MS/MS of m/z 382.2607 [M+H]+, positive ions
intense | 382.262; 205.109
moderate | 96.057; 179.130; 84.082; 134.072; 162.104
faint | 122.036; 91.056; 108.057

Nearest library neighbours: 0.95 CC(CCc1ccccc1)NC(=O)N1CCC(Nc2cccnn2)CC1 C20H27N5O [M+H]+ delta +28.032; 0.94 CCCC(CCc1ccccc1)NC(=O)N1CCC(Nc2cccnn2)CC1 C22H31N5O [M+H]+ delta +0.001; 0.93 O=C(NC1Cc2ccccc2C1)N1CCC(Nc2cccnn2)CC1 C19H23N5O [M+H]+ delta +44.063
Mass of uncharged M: 381.2529
Candidate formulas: C22H31N5O (+1.5 ppm), C17H37FN3O3P (-5.9 ppm), C15H36N5O4P (+7.7 ppm); 23 CHNOPSFCl formulas within 10 ppm
What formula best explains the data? C22H31N5O
Assign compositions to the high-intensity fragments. 205.109 C10H13N4O+; 179.130 C9H15N4+; 96.057 C4H6N3+
Mass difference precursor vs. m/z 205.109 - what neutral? C12H19N
Telltale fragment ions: 91.056 = benzyl/tropylium, 84.082 = tetrahydropyridinium (piperidine type)
Canonical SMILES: CC(C)C(CNC(=O)N1CCC(Nc2cccnn2)CC1)Cc1ccccc1
Annotated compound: N-(2-benzyl-3-methylbutyl)-4-[(pyridazin-3-yl)amino]piperidine-1-carboxamide
Which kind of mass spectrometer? Bruker timsTOF Pro 2
Energy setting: stepped 20/40/60 eV
CCS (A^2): 190.8
